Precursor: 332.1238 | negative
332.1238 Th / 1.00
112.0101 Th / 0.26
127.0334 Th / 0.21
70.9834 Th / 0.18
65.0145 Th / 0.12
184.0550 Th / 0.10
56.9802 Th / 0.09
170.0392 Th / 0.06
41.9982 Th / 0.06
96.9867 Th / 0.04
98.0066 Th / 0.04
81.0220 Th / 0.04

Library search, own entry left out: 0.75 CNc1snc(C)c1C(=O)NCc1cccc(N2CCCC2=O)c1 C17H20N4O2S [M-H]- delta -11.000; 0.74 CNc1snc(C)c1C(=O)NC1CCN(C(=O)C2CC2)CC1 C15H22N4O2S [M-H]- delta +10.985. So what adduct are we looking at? [M-H]-. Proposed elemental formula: C17H20FN3OS. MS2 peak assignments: 184.0550 C7H10N3OS-, 170.0392 C6H8N3OS-, 127.0334 C5H7N2S-, 112.0101 C4H4N2S-, 98.0066 C4H4NS-, 81.0220 C4H3NO-, 41.9982 CNO-. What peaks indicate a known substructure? 41.9982 = cyanate. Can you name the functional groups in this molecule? amide, benzene ring, pyrrolidine, aryl fluoride. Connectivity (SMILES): CNc1snc(C)c1C(=O)N1CCC(Cc2ccc(F)cc2)C1. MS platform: Orbitrap ID-X, MSn scans merged into one pseudo-MS2. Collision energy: stepped or merged NCE 20/40/45/60.
